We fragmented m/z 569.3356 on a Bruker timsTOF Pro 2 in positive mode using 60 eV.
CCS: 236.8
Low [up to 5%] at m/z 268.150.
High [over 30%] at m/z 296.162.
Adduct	[2M+Na]+
Formula	C17H23NO2
Fragments	296.162 C17H23NNaO2+
